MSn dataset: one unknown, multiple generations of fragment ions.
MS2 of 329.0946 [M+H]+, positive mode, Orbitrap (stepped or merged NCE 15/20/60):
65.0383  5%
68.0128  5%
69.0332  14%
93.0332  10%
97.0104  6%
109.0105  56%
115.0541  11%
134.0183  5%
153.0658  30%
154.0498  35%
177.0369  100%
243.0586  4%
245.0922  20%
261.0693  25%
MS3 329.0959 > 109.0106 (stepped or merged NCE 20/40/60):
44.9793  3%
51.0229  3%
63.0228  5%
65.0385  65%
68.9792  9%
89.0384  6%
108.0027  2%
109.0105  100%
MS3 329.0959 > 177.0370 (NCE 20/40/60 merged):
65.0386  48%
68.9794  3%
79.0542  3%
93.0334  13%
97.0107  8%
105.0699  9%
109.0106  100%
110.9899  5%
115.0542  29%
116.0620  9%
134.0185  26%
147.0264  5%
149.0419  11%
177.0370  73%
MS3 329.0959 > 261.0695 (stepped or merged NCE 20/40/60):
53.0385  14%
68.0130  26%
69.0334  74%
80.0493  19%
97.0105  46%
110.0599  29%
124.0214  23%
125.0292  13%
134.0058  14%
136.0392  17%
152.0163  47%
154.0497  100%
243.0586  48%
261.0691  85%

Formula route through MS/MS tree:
C17H17N2O3S+ -(C11H12N2O3)-> C6H5S+
C17H17N2O3S+ -(C7H8N2O2)-> C10H9OS+
C17H17N2O3S+ -(C4H4O)-> C13H13N2O2S+
Question: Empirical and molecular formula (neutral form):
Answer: C17H16N2O3S
Question: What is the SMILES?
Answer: O=C(NCC(c1ccco1)c1cccs1)c1cc(C2CC2)on1
Question: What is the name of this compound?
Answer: 5-cyclopropyl-N-[2-(furan-2-yl)-2-(thiophen-2-yl)ethyl]-1,2-oxazole-3-carboxamide
